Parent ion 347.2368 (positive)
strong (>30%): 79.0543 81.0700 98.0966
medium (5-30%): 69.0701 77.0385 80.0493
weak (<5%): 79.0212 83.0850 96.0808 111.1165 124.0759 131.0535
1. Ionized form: [M+H]+
2. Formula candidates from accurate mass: C17H34N2O3S (+1.5 ppm), C18H27FN6 (+4.0 ppm), C17H31FN2O4 (+7.9 ppm), C13H30N8OS (+9.2 ppm); 16 CHNOPSFCl formulas within 10 ppm
3. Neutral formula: C17H34N2O3S
4. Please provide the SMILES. CCS(=O)C1CCCCC1NC(=O)NCC(C)(C)C(O)C(C)C
5. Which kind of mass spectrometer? Bruker timsTOF Pro 2
6. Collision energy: 60 eV
7. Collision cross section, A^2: 185.4
